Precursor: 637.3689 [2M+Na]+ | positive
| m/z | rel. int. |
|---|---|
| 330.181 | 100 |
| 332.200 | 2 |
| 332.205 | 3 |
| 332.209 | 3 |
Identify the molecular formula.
C16H25N3O3
Which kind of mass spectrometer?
Bruker timsTOF Pro 2
Collision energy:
20/40/60 eV combined
Collision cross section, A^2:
249.1
